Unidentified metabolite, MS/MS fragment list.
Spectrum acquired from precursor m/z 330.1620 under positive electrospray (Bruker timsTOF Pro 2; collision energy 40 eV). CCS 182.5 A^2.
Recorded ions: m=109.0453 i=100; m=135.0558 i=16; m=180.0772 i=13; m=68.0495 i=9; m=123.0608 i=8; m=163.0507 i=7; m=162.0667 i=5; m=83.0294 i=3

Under [M+H]+, neutral M equals 330.1620 - 1.0073 = 329.1547 Da.
How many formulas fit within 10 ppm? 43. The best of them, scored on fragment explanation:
C11H20FN9S +0.3 ppm, 100%
C15H21F2N3O3 -1.1 ppm, 100%
C18H20FN3O2 +2.3 ppm, 100%
C13H21ClFN7 +4.9 ppm, 100%
C11H17F2N9O +7.0 ppm, 100%
In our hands C18H20FN3O2 and C11H20FN9S covered the product ions equally; we went with C18H20FN3O2 (+2.3 ppm, RDBE 10).
My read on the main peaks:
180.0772 C8H10N3O2+, loss of C10H11F
135.0558 C7H7N2O+, loss of C11H14FNO
123.0608 C8H8F+, loss of C10H13N3O2
109.0453 C7H6F+, loss of C11H15N3O2; fluorobenzyl
68.0495 C4H6N+, loss of C14H15FN2O2
Assigned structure CC(C)(CNC(=O)c1cc(=O)[nH]c(C2CC2)n1)c1ccccc1F; molecular formula C18H20FN3O2.
